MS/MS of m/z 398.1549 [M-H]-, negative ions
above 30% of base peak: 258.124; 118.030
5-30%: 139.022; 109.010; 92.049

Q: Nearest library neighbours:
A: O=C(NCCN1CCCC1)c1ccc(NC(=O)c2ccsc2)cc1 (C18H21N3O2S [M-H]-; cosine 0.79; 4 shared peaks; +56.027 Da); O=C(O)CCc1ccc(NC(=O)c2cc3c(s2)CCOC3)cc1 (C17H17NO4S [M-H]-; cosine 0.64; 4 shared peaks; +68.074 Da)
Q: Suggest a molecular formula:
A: C21H25N3O3S
Q: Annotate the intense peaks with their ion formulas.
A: 258.124 C14H16N3O2-, 139.022 C7H7OS-, 118.030 C7H4NO-
Q: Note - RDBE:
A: 11
Q: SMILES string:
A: c1cc(NC(=O)c2cc3c(s2)CCOC3)ccc1C(=O)NCCN1CCCC1
Q: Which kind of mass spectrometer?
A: Bruker timsTOF Pro 2
Q: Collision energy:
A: 40 eV
Q: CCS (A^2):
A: 225.3
